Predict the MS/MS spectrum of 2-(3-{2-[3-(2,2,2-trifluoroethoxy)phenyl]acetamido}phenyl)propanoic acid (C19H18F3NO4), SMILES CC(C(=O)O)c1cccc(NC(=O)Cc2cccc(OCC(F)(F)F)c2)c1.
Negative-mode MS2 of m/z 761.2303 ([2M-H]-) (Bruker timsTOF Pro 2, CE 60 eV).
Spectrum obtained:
120.082	3
121.046	2
149.042	10
169.048	100
189.054	2
195.027	47
316.116	77
Collision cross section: 260.0
